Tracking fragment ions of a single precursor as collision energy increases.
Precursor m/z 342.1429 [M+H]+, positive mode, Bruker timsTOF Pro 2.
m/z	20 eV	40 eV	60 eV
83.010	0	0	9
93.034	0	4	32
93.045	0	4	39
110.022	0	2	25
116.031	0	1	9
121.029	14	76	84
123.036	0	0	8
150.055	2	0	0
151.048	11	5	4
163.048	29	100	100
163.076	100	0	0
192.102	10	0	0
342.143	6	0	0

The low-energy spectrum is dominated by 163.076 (C10H11O2+), the high-energy spectrum by 163.048 (C6H6F3N2+).
What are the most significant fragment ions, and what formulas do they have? 163.076 C10H11O2+; 163.048 C6H6F3N2+; 151.048 C5H6F3N2+; 121.029 C7H5O2+; 93.045 C5H5N2+; 93.034 C6H5O+. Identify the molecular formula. C16H18F3N3O2. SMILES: CC(C)Oc1ccc(C(=O)NCc2cnn(CC(F)(F)F)c2)cc1.
